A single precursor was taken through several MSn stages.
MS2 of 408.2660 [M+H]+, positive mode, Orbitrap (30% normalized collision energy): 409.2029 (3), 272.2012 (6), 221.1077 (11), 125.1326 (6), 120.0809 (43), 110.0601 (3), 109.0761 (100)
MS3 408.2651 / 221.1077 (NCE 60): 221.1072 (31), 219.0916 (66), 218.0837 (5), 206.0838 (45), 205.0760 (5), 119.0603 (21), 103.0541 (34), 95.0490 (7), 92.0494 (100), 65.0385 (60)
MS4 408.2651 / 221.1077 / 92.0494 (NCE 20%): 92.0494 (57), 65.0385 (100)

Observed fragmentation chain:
C25H34N3O2+, minus C10H21NO2 gives C15H13N2+, minus C9H7N gives C6H6N+
Molecular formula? C25H33N3O2. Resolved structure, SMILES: CC(C)C1CCC(C(=O)NC(Cc2ccccc2)C(=O)NCc2ccccn2)CC1.
